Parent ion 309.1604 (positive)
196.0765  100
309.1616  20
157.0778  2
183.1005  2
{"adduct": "[M+H-CH3OH]+", "neutral_mass": "340.1787", "candidate_formulas": "C20H24N2O3 (+1.9 ppm), C18H26F2N2S (+2.5 ppm), C13H29FN4OS2 (+7.8 ppm), C13H29N2O6P (+8.9 ppm); 41 CHNOPSFCl formulas within 10 ppm", "formula": "C20H24N2O3", "smiles": "COC1(CNC(=O)c2ccccc2Nc2ccccc2)CCOCC1", "instrument": "Bruker timsTOF Pro 2", "collision_energy": "20 eV", "ccs": "181.8"}
